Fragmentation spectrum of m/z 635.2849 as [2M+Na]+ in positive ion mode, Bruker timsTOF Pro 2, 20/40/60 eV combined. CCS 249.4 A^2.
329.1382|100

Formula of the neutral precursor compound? C18H18N4O.
